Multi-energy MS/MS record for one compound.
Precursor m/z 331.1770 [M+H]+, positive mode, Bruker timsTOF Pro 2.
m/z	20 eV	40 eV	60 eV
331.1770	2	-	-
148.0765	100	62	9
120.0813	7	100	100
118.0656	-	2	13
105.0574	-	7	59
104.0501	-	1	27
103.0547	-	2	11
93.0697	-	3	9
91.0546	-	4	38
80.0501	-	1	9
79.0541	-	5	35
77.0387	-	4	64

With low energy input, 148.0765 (C9H10NO+) is the prominent product ion; with high energy input, 120.0813 (C8H10N+) is.
1. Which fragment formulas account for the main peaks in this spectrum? 148.0765 C9H10NO+, 120.0813 C8H10N+, 118.0656 C8H8N+, 105.0574 C7H7N+, 104.0501 C7H6N+, 103.0547 C8H7+, 91.0546 C7H7+, 79.0541 C6H7+
2. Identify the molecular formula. C17H22N4O3
3. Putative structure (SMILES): Cc1noc(C2(NC(=O)c3cccc(N(C)C)c3)CCOCC2)n1
